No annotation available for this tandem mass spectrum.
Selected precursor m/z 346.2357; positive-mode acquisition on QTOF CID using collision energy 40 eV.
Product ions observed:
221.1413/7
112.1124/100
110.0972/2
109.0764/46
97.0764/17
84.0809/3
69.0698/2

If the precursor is [M+H]+, then M = 346.2357 - 1.0073 = 345.2284 Da.
Of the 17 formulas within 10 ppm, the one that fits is C17H27N7O (+2.1 ppm, RDBE 8).
With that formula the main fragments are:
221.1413 C11H17N4O+, loss of C6H11N3
112.1124 C7H14N+, loss of C10H14N6O
109.0764 C6H9N2+, loss of C11H19N5O
97.0764 C5H9N2+, loss of C12H19N5O
84.0809 C5H10N+, loss of C12H18N6O; tetrahydropyridinium (piperidine type)
The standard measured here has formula C17H27N7O and structure Cc1c(CNC(=O)Nc2cnn(CCN3CCCCC3)c2)cnn1C.
